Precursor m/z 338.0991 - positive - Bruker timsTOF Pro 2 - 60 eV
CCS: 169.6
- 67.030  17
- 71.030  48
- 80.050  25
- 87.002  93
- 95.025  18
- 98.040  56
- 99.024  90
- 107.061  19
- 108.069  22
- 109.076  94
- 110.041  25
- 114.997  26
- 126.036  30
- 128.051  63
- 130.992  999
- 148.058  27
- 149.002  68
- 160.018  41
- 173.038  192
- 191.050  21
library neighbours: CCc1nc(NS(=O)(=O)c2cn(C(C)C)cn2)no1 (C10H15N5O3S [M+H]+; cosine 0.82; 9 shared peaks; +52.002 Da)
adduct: [M+H]+
neutral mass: 337.0908
formula: C12H17F2N3O4S
precursor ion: C12H18F2N3O4S+
fragments: 173.038 C6H9N2O2S+; 109.076 C6H9N2+; 99.024 C5H4FO+; 98.040 C5H5FN+; 87.002 C2H3N2S+; 71.030 C4H4F+
groups: carboxylic acid; sulfonamide; piperidine; imidazole
smiles: CC(C)n1cnc(S(=O)(=O)N2CCC(F)(F)C(C(=O)O)C2)c1
name: 4,4-difluoro-1-{[1-(propan-2-yl)-1H-imidazol-4-yl]sulfonyl}piperidine-3-carboxylic acid
